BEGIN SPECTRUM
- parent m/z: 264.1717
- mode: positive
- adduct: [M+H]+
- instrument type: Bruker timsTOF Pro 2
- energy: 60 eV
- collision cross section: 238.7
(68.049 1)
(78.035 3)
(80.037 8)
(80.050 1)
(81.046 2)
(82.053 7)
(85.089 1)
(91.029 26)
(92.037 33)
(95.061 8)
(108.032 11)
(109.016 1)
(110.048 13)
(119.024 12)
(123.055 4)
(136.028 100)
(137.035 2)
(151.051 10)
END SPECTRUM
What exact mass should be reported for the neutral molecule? 263.1634. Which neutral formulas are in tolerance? C7H21N9S (+1.4 ppm), C13H26ClNO2 (-3.0 ppm), C14H21N3O2 (+4.0 ppm), C11H25N3O2S (-8.8 ppm), C7H18FN9O (+9.8 ppm); 9 CHNOPSFCl formulas within 10 ppm. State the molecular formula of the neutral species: C14H21N3O2. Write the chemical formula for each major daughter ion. 136.028 C6H4N2O2+, 119.024 C6H3N2O+, 110.048 C5H6N2O+, 92.037 C5H4N2+, 91.029 C5H3N2+. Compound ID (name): 1-(2-methoxypyridin-3-yl)-3-methyl-3-[1-(1-methylcyclopropyl)ethyl]urea. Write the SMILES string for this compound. CC(N(C)C(=O)Nc1cccnc1OC)C1(C)CC1.
